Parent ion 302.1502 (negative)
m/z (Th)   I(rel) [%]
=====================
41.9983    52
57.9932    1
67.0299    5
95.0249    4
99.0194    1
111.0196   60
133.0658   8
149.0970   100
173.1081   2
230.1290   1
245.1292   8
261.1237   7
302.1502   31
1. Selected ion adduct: [M-H]-
2. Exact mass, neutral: 303.1583
3. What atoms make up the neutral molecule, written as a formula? C16H21N3O3
4. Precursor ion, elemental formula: C16H20N3O3-
5. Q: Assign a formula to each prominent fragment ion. 149.0970 C10H13O-; 133.0658 C9H9O-; 111.0196 C4H3N2O2-; 67.0299 C3H3N2-; 41.9983 CNO-
6. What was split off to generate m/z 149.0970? C6H7N3O2
7. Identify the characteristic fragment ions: 41.9983 = cyanate
8. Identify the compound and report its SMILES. Cc1nonc1NC(=O)C(C)Oc1ccc(C(C)(C)C)cc1
9. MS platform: Orbitrap ID-X, MSn scans merged into one pseudo-MS2
10. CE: merged NCE 20/30/40/60
